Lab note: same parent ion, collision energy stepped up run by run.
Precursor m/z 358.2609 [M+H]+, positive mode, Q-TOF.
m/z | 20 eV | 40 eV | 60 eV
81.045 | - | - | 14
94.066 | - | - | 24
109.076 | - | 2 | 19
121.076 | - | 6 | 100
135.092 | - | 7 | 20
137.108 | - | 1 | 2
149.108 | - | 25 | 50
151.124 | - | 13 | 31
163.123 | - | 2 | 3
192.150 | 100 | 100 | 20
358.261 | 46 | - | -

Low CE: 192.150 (C11H18N3+) most intense. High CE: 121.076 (C7H9N2+) most intense.
Fragments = 192.150 C11H18N3+; 151.124 C9H15N2+; 149.108 C9H13N2+; 135.092 C8H11N2+; 121.076 C7H9N2+; 109.076 C6H9N2+; 94.066 C6H8N+; 81.045 C4H5N2+
Formula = C20H31N5O
Name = 4-(1-ethyl-1H-pyrazol-5-yl)-1-{[(2R,3S)-2-(1-methyl-1H-pyrazol-4-yl)oxan-3-yl]methyl}piperidine
Smiles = CCn1nccc1C1CCN(CC2CCCOC2c2cnn(C)c2)CC1
